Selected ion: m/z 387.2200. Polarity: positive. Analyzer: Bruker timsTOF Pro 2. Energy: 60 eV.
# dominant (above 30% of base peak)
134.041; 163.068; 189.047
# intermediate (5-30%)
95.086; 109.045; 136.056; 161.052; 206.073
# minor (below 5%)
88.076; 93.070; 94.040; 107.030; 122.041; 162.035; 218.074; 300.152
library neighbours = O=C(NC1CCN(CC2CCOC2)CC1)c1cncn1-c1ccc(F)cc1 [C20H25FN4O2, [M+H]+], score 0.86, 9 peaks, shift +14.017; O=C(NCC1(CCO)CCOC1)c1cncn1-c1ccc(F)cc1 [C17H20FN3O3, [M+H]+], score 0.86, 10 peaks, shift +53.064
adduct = [M+H]+
neutral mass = 386.2118
candidate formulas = C22H31N2O2P (+1.1 ppm), C21H27FN4O2 (+2.4 ppm), C17H33ClF2N2O3 (-5.3 ppm), C24H26N4O (+5.3 ppm), C18H31FN4O2S (-6.3 ppm); 68 CHNOPSFCl formulas within 10 ppm
formula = C21H27FN4O2
fragments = 206.073 C10H9FN3O+, 189.047 C10H6FN2O+, 163.068 C9H8FN2+, 161.052 C9H6FN2+, 109.045 C7H6F+, 95.086 C7H11+, 88.076 C4H10NO+
smiles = O=C(NCC1(N2CCOCC2)CCCCC1)c1cncn1-c1ccc(F)cc1
